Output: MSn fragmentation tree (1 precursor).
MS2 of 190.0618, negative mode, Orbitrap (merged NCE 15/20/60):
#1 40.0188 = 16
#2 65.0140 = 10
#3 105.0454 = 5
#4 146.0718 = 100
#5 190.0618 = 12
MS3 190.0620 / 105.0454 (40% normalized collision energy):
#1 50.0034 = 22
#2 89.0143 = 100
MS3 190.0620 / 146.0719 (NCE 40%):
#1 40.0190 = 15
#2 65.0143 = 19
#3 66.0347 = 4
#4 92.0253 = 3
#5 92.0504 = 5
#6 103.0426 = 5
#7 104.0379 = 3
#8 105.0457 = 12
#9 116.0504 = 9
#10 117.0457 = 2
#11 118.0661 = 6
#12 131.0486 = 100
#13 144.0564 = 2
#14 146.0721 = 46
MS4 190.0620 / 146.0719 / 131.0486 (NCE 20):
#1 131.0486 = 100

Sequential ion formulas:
C9H8N3O2-, minus CO2 gives C8H8N3-, minus CH3 gives C7H5N3-
- Ion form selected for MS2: [M-H]-
- Which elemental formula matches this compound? C9H9N3O2
- Annotation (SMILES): Cn1cccc1-c1cc(C(=O)O)[nH]n1
- Name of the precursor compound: 3-(1-methyl-1H-pyrrol-2-yl)-1H-pyrazole-5-carboxylic acid
